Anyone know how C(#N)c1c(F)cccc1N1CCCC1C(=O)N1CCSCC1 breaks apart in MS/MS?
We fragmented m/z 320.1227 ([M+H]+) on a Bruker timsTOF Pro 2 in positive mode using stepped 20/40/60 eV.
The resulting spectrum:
127.0295:3[C8H3N2+] 147.0360:21[C8H4FN2+] 155.0356:2 162.0709:3[C10H9FN+] 172.0564:27[C11H7FN+] 189.0832:100[C11H10FN2+] 320.1233:6[C16H19FN3OS+]
